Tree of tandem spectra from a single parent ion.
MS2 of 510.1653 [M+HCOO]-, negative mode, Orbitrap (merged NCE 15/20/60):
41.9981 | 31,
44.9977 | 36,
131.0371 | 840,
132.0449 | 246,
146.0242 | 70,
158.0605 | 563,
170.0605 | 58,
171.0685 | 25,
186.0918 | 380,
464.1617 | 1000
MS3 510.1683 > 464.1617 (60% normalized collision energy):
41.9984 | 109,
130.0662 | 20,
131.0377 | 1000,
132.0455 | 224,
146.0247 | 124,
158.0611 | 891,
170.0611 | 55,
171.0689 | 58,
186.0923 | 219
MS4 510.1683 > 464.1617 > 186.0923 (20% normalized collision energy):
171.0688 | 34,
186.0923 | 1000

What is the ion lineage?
C29H24N3O6- -(CH2O2)-> C28H22N3O4- -(C16H10N2O3)-> C12H12NO-
- Elemental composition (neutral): C28H23N3O4
- Predicted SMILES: C1(C2C(=O)Nc3ccccc32)CCN(C(=O)c2cccc(N3C(=O)c4ccccc4C3=O)c2)CC1
